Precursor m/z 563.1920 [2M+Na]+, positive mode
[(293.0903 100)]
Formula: C15H14N2O3
Instrument: Bruker timsTOF Pro 2
Collision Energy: 20 eV
Ccs: 223.8
